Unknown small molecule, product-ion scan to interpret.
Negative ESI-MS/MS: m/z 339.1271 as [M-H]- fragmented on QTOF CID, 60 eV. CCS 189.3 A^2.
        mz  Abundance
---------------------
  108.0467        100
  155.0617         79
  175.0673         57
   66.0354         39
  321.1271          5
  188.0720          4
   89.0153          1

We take [M-H]-, so the intact neutral weighs 339.1271 + 1.0073 = 340.1344 Da.
Accurate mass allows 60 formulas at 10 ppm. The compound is C18H17FN4O2 (+2.4 ppm, 12 rings plus double bonds).
Interpreting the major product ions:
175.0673 C10H8FN2-, loss of C8H8N2O2
155.0617 C10H7N2-, loss of C8H9FN2O2
66.0354 C4H4N-, loss of C14H12FN3O2
Explained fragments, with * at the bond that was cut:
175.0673 *c1ccc(-n2ccnc2C)c(F)c1
155.0617 *c1ccc(-n2ccnc2C)c(*)c1
Hence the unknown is Cc1nccn1-c1ccc(CNC(=O)c2ccc(C)[nH]c2=O)cc1F, corresponding to C18H17FN4O2.
